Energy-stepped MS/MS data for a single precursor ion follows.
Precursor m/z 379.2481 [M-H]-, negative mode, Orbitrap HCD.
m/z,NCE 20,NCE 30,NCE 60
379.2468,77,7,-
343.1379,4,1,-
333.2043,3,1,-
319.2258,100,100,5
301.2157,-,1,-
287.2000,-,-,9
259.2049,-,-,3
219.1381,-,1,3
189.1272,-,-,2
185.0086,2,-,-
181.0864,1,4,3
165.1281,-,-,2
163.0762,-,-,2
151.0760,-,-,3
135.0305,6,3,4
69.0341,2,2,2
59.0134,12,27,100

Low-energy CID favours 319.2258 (C20H31O3-), whereas high-energy CID favours 59.0134 (C2H3O2-).
Fragments: 319.2258 C20H31O3-, 59.0134 C2H3O2-
Formula: C22H36O5
Smiles: CC(=O)OC1C(O)C(C)=C(CCC(C)CC(=O)O)C2(C)CCCC(C)(C)C12
